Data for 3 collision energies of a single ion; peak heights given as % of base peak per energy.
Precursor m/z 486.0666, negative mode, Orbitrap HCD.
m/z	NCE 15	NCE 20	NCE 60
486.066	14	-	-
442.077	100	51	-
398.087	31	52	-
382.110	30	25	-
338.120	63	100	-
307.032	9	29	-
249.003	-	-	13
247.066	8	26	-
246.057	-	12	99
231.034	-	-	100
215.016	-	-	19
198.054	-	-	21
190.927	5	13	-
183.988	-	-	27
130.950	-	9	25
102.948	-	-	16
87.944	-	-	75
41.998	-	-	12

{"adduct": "[M-H]-", "fragments": "442.077 C22H20NO5S2-, 398.087 C21H20NO3S2-, 382.110 C21H20NO4S-, 41.998 CNO-", "formula": "C23H21NO7S2", "smiles": "COc1cc(C2c3sc(=O)[nH]c3SCC2(CC(=O)O)C(=O)O)ccc1OCc1ccccc1"}
